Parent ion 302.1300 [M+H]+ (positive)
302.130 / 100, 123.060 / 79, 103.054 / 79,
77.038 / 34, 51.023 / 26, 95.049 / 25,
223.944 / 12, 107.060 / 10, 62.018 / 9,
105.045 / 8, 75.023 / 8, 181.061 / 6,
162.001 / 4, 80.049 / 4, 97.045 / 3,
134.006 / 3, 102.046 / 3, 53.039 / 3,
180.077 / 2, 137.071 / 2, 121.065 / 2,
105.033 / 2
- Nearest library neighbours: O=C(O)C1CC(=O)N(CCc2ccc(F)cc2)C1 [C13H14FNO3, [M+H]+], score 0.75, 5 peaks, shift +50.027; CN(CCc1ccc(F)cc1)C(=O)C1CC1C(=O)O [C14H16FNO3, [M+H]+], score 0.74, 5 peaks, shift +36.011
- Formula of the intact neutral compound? C16H16FN3O2
- Main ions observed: 123.060 C8H8F+; 107.060 C6H7N2+; 105.045 C6H5N2+; 103.054 C8H7+; 77.038 C6H5+; 75.023 C6H3+
- Substructure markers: 77.038 = phenyl
- Annotated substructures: amide, benzene ring, aryl fluoride
- Best-matching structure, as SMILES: O=C(NCCc1ccc(F)cc1)c1cc2c(nn1)CCOC2
- Compound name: N-[2-(4-fluorophenyl)ethyl]-5H,7H,8H-pyrano[4,3-c]pyridazine-3-carboxamide
- Instrument: Orbitrap ID-X, MSn scans merged into one pseudo-MS2
- Collision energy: merged NCE 20/40/45/60
